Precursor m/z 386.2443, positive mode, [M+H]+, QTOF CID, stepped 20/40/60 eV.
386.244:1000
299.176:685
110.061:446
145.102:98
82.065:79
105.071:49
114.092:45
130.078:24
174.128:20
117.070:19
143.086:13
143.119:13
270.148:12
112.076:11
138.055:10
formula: C22H31N3O3
precursor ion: C22H32N3O3+
fragments: 299.176 C18H23N2O2+; 145.102 C11H13+; 110.061 C6H8NO+; 105.071 C8H9+; 82.065 C5H8N+
rdbe: 9
smiles: Cc1ccccc1C1CCCN1C(=O)C1CC(=O)N(CCN2CCOCC2)C1
name: 4-[2-(2-methylphenyl)pyrrolidine-1-carbonyl]-1-[2-(morpholin-4-yl)ethyl]pyrrolidin-2-one
